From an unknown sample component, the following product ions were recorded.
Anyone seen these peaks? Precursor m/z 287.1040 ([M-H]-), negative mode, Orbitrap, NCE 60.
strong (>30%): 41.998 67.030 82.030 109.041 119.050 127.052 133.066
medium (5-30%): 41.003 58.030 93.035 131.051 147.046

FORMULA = C15H16N2O4
SMILES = O=C1CCC(NC(=O)C2COc3ccccc3C2)C(=O)N1
